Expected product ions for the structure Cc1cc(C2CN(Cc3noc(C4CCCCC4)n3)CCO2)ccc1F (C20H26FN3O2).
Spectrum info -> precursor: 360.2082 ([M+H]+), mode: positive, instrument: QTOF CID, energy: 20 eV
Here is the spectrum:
360.209 (332, C20H27FN3O2+), 287.156 (22, C17H20FN2O+), 250.136 (316, C13H17FN3O+), 233.110 (80), 208.114 (999, C12H15FNO+), 192.083 (25, C11H11FNO+)
Collision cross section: 197.4
